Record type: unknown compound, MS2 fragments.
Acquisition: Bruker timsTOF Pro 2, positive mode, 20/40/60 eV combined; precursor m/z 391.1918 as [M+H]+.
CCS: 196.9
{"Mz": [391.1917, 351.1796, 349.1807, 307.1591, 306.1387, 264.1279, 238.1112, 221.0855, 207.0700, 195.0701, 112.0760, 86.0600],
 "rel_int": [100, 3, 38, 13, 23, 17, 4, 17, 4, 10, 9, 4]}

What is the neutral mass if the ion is [M+H]+? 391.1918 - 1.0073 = 390.1845 Da.
Accurate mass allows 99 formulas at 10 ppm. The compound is C18H26N6O2S (+1.9 ppm, 9 rings plus double bonds).
Major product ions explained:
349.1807 C16H25N6OS+, loss of ketene (C2H2O)
306.1387 C14H20N5OS+, loss of C4H7NO
264.1279 C12H18N5S+, loss of C6H9NO2
221.0855 C10H13N4S+, loss of C8H14N2O2
195.0701 C8H11N4S+, loss of C10H16N2O2
112.0760 C6H10NO+, loss of C12H17N5OS
86.0600 C4H8NO+, loss of C14H19N5OS
Spectrum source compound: CC(=O)N1CCN(c2nc3c(c(N4CCN(C(C)=O)CC4)n2)SCC3)CC1, C18H26N6O2S.
